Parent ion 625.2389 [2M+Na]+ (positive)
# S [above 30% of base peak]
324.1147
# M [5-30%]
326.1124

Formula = C16H19N3OS
Instrument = Bruker timsTOF Pro 2
Collision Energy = 20/40/60 eV combined
Ccs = 251.0
